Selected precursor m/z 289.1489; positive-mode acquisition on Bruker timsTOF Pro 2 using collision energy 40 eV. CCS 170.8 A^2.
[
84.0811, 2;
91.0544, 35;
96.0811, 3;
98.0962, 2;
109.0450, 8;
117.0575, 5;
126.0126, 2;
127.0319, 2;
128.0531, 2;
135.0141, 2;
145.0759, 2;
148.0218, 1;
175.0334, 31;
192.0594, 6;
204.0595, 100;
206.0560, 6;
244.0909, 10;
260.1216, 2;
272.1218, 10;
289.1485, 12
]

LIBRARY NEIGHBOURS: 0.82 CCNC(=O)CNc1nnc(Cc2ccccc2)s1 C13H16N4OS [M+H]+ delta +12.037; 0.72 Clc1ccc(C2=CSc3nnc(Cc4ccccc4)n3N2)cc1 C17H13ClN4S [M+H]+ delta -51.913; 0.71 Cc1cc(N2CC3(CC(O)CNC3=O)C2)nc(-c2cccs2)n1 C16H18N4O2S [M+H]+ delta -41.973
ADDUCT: [M+H]+
NEUTRAL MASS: 288.1409
CANDIDATE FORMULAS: C9H19F3N4O3 (+2.4 ppm), C15H20N4S (+2.6 ppm), C13H22FN2O2P (+4.6 ppm); 18 CHNOPSFCl formulas within 10 ppm
FORMULA: C15H20N4S
FRAGMENTS: 204.0595 C10H10N3S+; 175.0334 C9H7N2S+; 91.0544 C7H7+
DIAGNOSTIC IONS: 91.0544 = benzyl/tropylium
SMILES: CC1(CN)CCN(c2nnc(Cc3ccccc3)s2)C1
